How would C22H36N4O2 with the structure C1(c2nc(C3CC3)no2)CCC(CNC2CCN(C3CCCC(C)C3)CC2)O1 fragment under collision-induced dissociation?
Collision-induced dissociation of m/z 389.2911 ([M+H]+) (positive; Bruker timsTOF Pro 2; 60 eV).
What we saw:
(79.0552,4) C6H7+ | (81.0706,7) C6H9+ | (82.0658,5) C5H8N+ | (84.0816,100) C5H10N+ | (95.0862,3) C7H11+ | (97.1019,66) C7H13+ | (98.0965,4) C6H12N+ | (124.1131,64) C8H14N+ | (138.1280,3) C9H16N+ | (180.1760,72) C12H22N+
CCS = 192.3
